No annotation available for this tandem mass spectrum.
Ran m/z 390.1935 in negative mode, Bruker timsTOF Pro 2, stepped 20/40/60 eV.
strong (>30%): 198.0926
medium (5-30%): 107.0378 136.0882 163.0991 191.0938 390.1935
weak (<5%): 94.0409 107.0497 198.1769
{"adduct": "[M-H]-", "formula": "C22H25N5O2", "rdbe": "13", "smiles": "Cc1ccc(Oc2ccccc2NC(=O)CN2CCCC(c3nnc[nH]3)C2)cc1"}
